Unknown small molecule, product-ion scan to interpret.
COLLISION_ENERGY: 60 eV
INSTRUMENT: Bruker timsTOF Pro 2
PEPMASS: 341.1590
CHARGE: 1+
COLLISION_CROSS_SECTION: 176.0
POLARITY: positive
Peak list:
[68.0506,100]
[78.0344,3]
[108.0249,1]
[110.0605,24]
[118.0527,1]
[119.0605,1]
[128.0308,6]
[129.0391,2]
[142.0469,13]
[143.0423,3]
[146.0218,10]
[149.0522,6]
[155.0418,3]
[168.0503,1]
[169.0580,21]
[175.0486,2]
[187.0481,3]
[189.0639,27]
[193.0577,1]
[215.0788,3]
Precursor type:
[M+H]+
exact_mass_neutral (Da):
340.1511
Precursor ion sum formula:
C16H20F3N4O+
Which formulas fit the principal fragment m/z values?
215.0788 C10H10F3N2+, 189.0639 C8H8F3N2+, 146.0218 C6H3F3N+, 128.0308 C6H4F2N+, 110.0605 C6H8NO+, 68.0506 C4H6N+
Which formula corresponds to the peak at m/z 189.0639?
C8H8F3N2+
Loss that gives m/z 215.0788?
C6H10N2O
Assigned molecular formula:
C16H19F3N4O
Number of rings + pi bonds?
8
Please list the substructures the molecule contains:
tertiary amine, aniline nitrogen, pyridine, piperazine, trifluoromethyl
Connectivity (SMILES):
Cc1noc(C)c1CN1CCN(c2cccc(C(F)(F)F)n2)CC1
